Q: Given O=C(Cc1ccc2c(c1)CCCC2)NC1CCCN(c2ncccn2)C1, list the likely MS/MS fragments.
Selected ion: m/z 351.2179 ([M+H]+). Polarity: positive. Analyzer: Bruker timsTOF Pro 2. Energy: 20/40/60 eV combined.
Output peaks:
79.0298 (4, C4H3N2+), 108.0561 (21, C5H6N3+), 117.0704 (7, C9H9+), 134.0718 (33, C7H8N3+), 145.1016 (33, C11H13+), 162.1031 (100, C9H12N3+), 179.1295 (6, C9H15N4+), 351.2190 (93, C21H27N4O+)
Collision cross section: 182.6
